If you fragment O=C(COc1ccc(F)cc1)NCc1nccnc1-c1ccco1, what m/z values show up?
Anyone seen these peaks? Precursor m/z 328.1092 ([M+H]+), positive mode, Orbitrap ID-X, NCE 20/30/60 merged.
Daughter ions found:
95.049 7 C6H7O+
97.044 4 C6H6F+
104.049 22 C7H6N+
105.044 4
123.035 2
125.040 3 C7H6FO+
131.060 71 C8H7N2+
159.055 100 C9H7N2O+
216.077 5 C11H10N3O2+
328.109 43 C17H15FN3O3+
